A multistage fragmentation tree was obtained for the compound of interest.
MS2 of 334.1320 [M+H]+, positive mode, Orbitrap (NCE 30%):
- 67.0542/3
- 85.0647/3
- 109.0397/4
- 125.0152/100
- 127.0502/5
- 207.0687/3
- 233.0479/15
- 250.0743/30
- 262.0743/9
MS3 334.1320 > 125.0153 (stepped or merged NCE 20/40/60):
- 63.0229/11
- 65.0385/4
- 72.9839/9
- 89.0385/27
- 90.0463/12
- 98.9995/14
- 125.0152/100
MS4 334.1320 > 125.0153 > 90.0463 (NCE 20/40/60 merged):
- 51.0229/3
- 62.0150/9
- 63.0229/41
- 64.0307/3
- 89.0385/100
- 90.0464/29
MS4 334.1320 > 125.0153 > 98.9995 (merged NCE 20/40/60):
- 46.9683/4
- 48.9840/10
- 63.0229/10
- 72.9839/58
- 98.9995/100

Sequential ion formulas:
C17H21ClN3O2+ -(C10H15N3O2)-> C7H6Cl+ -(Cl)-> C7H6+
C17H21ClN3O2+ -(C10H15N3O2)-> C7H6Cl+ -(C2H2)-> C5H4Cl+
Question: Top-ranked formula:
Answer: C17H20ClN3O2
Question: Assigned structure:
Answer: Cc1cc(C(=O)NCc2ccccc2Cl)n(C2CCOCC2)n1
